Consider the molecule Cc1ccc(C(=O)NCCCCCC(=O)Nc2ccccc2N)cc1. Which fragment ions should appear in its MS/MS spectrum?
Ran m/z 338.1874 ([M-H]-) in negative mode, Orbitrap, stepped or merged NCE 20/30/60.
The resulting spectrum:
strong (>30%): 107.061 [C6H7N2-] 320.175 [C20H22N3O-]
medium (5-30%): 41.998 [CNO-] 134.061 [C8H8NO-] 135.045 338.186 [C20H24N3O2-]
weak (<5%): 91.055 [C7H7-] 185.108 [C12H13N2-]
